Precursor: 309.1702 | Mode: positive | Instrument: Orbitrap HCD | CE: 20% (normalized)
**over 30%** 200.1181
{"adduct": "[M+H]+", "candidate_formulas": "C18H28S2 (-1.0 ppm), C10H21F5N4O (-2.0 ppm), C18H20N4O (-2.6 ppm), C15H29FOS2 (-4.7 ppm); 13 CHNOPSFCl formulas within 5 ppm", "formula": "C18H20N4O", "fragments": "200.1181 C12H14N3+", "smiles": "Cc1cnccc1OCC1CCN(c2cccnc2C#N)CC1"}
